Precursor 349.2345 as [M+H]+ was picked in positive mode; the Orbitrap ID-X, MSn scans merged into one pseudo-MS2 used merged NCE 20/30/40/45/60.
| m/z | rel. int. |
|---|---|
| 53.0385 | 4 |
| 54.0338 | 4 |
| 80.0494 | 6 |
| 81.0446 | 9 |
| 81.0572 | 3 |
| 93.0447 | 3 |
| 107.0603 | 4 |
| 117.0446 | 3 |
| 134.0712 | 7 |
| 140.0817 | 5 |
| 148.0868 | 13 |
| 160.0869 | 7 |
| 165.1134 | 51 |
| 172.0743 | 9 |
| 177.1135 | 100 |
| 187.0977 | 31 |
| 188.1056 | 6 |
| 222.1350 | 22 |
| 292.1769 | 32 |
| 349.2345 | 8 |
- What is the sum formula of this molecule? C17H28N6O2
- Compound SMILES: CCCC(=O)NCC(=O)Nc1c(C)nc(N2CCN(C)CC2)nc1C
